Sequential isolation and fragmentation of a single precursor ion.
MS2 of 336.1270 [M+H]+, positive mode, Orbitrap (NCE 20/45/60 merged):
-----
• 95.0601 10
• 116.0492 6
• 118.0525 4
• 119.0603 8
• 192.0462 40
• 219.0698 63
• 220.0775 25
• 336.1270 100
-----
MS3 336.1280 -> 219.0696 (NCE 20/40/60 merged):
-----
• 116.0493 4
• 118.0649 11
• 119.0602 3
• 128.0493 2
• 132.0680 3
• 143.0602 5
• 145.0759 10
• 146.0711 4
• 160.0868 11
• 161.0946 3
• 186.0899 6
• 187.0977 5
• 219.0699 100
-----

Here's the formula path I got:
C18H18N5S+ -(C8H7N)-> C10H11N4S+
What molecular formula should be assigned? C18H17N5S
Chemical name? 2-({[5-(4-aminophenyl)-4-ethyl-4H-1,2,4-triazol-3-yl]sulfanyl}methyl)benzonitrile
Molecular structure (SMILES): CCn1c(SCc2ccccc2C#N)nnc1-c1ccc(N)cc1
